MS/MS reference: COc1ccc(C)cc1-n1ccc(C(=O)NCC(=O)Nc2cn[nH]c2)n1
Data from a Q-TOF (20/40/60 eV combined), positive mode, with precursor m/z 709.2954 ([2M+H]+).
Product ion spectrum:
**Strong** 215.081 [C12H11N2O2+] / 244.108 [C13H14N3O2+] / 272.104 [C14H14N3O3+] / 355.153 [C17H19N6O3+]
**Weak** 84.055 [C3H6N3+] / 217.086
CCS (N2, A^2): 289.1
